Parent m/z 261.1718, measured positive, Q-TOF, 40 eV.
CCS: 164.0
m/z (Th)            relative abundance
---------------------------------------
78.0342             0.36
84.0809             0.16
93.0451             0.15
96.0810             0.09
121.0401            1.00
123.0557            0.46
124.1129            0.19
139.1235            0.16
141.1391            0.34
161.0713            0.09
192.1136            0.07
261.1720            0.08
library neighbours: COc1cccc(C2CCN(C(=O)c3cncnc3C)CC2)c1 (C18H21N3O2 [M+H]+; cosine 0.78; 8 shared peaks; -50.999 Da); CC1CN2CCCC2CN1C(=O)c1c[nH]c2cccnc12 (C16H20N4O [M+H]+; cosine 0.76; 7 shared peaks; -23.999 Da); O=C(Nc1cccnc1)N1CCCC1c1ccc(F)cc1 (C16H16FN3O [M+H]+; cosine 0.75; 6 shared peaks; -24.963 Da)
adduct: [M+H]+
candidate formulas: C14H20N4O (+3.1 ppm), C12H25N2O2P (-3.2 ppm), C13H25ClN2O (-3.9 ppm), C14H28S2 (+4.9 ppm), C9H20F4N4 (+8.1 ppm); 9 CHNOPSFCl formulas within 10 ppm
formula: C14H20N4O
precursor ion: C14H21N4O+
smiles: CC1CN2CCCC2CN1C(=O)c1cnccc1N
